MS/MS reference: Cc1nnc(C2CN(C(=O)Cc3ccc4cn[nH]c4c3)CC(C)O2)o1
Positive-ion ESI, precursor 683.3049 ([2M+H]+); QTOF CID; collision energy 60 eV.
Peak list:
100.076 <10>[C5H10NO+]  101.080 <7>  131.061 <18>[C8H7N2+]  155.061 <3>  155.083 <7>[C7H11N2O2+]  159.057 <21>[C9H7N2O+]
184.109 <100>[C8H14N3O2+]  185.104 <4>  342.157 <9>[C17H20N5O3+]
Ion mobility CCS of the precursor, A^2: 246.4
